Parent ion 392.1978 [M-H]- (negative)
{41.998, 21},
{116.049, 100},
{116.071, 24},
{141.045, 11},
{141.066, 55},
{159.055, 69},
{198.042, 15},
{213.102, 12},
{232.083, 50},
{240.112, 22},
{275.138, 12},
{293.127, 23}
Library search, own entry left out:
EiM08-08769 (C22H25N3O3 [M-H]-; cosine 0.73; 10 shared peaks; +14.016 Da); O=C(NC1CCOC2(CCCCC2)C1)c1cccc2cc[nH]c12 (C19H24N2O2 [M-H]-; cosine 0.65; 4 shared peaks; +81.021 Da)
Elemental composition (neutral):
C23H27N3O3
Major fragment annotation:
159.055 C9H7N2O-; 141.066 C6H9N2O2-; 116.049 C8H6N-
Please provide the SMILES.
COc1ccc(CCNC(=O)C(NC(=O)c2cc3ccccc3[nH]2)C(C)C)cc1
Name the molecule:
EiM08-08651
Instrument:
Orbitrap ID-X
Which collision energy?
45% (normalized)
